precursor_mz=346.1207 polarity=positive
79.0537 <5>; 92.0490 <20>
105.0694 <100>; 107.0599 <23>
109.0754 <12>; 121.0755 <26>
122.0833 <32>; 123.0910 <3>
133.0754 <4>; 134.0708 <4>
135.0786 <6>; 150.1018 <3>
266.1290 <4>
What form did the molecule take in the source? [M+H]+
Chemical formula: C17H19N3O3S
Candidate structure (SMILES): CC(C(=O)Nc1ccc2c(c1)N(C)S(=O)(=O)N2C)c1ccccc1
Instrument: Orbitrap ID-X
Energy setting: 60% (normalized)
